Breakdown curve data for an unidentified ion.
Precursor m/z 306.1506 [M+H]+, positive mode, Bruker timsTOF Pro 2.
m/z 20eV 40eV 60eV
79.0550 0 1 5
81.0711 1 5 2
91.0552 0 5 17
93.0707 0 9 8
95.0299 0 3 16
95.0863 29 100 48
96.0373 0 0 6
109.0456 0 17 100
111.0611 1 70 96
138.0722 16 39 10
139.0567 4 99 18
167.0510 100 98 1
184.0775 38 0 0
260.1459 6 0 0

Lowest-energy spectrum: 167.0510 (C9H8FO2+) on top. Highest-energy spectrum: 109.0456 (C7H6F+) on top.
{"formula": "C17H20FNO3", "smiles": "Cc1cc(C(NC(=O)CC2=CCCCC2)C(=O)O)ccc1F"}
